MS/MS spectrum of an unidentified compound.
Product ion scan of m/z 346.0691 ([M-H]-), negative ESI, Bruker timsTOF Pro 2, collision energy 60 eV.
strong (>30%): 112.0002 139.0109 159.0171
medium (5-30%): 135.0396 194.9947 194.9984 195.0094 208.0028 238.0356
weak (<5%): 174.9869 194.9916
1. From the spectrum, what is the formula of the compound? C13H13ClF3N5O
2. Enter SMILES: O=C(Cn1cccn1)NCCNc1ncc(C(F)(F)F)cc1Cl
